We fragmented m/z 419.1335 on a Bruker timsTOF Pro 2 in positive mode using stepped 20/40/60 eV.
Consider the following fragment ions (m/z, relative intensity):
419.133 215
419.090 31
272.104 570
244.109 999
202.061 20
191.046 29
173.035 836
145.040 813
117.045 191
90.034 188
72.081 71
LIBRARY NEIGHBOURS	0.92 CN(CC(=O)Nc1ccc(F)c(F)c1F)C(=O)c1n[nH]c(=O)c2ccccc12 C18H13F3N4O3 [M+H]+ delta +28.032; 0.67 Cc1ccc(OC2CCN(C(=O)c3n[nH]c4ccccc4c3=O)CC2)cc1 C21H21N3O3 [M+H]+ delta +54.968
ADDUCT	[M+H]+
CANDIDATE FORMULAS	C20H17F3N4O3 (+2.3 ppm), C12H16F2N10O5 (-2.6 ppm), C16H23ClF4N2O4 (-4.8 ppm), C19H19FN4O6 (-6.3 ppm); 213 CHNOPSFCl formulas within 10 ppm
FORMULA	C20H17F3N4O3
RDBE	13
SMILES	CCCN(CC(=O)Nc1ccc(F)c(F)c1F)C(=O)c1n[nH]c(=O)c2ccccc12
